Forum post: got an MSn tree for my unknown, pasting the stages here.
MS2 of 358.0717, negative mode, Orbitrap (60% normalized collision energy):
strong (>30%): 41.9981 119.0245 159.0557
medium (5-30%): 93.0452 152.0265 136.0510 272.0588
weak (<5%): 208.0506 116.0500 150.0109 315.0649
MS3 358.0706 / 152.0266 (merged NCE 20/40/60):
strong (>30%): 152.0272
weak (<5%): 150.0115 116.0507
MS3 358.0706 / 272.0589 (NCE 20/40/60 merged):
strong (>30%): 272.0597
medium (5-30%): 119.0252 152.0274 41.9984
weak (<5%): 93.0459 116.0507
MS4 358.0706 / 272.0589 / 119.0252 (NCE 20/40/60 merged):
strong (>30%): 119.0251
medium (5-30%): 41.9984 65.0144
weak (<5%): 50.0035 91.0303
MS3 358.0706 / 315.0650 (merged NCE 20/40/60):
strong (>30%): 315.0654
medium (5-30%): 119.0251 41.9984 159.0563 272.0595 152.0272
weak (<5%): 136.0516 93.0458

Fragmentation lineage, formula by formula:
C16H13ClN5O3-, minus C8H6N4O3 gives C8H7ClN-
C16H13ClN5O3-, minus C2H2N2O2 gives C14H11ClN3O-, minus C8H8ClN gives C6H3N2O-
C16H13ClN5O3-, minus CHNO gives C15H12ClN4O2-
Question: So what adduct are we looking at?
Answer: [M-H]-
Question: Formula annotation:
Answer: C16H14ClN5O3
Question: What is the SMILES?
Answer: NC(=O)c1ccc(NC(=O)c2ccc(Cl)c(N3CCNC3=O)c2)cn1
